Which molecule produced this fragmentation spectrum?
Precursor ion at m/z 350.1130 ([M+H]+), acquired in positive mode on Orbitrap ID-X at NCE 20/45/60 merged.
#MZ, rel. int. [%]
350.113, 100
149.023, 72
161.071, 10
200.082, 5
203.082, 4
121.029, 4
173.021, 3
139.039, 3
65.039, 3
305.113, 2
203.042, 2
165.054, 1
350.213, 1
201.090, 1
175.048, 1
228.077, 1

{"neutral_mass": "349.1063", "precursor_ion": "C19H16N3O4+", "formula": "C19H15N3O4", "groups": "amide, benzene ring", "smiles": "n1(C)nc(-c2ccc(NC(=O)c3ccc4c(c3)OCO4)cc2)ccc1=O"}
